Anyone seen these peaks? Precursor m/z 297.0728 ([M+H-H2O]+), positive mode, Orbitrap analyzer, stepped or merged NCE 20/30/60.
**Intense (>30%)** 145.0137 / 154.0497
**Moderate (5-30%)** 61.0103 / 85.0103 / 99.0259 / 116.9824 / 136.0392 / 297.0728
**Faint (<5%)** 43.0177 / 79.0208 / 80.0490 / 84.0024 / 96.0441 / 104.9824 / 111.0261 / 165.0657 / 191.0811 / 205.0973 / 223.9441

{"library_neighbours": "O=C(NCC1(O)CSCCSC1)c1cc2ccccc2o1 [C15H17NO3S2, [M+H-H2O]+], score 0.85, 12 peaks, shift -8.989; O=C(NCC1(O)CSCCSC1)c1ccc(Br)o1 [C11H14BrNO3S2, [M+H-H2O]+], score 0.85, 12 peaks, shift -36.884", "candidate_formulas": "C13H18N2O3S2 (+0.6 ppm), C13H15F5OS (-0.9 ppm), C8H13F3N6O2S (-3.8 ppm); 33 CHNOPSFCl formulas within 5 ppm", "formula": "C13H18N2O3S2", "fragments": "145.0137 C6H9S2+, 136.0392 C7H6NO2+, 116.9824 C4H5S2+", "smiles": "Cn1cccc(C(=O)NCC2(O)CSCCSC2)c1=O", "name": "N-[(6-hydroxy-1,4-dithiepan-6-yl)methyl]-1-methyl-2-oxo-1,2-dihydropyridine-3-carboxamide"}
